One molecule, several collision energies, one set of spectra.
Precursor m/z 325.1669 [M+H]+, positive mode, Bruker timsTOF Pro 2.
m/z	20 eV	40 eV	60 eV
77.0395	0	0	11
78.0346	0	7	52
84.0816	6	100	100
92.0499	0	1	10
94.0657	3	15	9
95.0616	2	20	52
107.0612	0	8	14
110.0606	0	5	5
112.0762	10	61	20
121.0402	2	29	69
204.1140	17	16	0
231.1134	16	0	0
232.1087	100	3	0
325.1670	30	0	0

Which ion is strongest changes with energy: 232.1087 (C12H14N3O2+) at the low end, 84.0816 (C5H10N+) at the high end.
{"fragments": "232.1087 C12H14N3O2+; 231.1134 C13H15N2O2+; 204.1140 C11H14N3O+; 121.0402 C6H5N2O+; 112.0762 C6H10NO+; 107.0612 C6H7N2+; 95.0616 C5H7N2+; 94.0657 C6H8N+", "formula": "C18H20N4O2", "smiles": "O=C(Nc1cccnc1)C1CCCN(C(=O)Nc2ccccc2)C1"}
